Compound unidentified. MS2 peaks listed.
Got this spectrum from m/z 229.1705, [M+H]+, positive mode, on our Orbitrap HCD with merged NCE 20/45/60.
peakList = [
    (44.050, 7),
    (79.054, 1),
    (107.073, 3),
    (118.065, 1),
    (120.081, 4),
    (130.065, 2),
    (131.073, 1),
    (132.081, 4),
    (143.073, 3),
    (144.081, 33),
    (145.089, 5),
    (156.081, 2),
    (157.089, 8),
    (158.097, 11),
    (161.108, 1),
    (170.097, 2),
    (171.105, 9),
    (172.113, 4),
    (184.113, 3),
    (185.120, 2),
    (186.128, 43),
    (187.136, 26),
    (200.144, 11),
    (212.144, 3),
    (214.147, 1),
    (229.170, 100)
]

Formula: C15H20N2
Class: Benzodiazepines / 1,4-benzodiazepines
Smiles: C12CCCC1CN1CCNCc3cccc2c31
Name: Vabicaserin
